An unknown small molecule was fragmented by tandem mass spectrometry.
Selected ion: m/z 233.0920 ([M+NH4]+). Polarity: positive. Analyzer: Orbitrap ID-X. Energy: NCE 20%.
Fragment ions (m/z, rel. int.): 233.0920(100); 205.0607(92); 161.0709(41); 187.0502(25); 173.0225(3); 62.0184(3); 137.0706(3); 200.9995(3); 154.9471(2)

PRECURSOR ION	C12H13N2O3+
FORMULA	C12H9NO3
RDBE	9
GROUPS	carboxylic acid; benzene ring; pyridine
SMILES	O=C(O)c1ncccc1Oc1ccccc1
